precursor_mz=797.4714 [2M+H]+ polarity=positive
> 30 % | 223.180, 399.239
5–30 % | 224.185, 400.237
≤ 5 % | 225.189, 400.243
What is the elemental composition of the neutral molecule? C22H30N4O3. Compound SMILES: CCN1CC2(CCN(Cc3nnc(-c4cccc(OC)c4)o3)CC2)C2COCC21. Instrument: Bruker timsTOF Pro 2. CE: 60 eV.
